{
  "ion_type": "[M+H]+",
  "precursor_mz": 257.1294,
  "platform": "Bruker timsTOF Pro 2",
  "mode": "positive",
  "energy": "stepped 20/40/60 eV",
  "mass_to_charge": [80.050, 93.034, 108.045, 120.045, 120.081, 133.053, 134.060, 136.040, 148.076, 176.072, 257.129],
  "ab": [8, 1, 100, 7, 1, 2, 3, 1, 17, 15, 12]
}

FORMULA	C15H16N2O2
SMILES	CC1CN(C(=O)c2ccn(C)c2)c2ccccc2O1
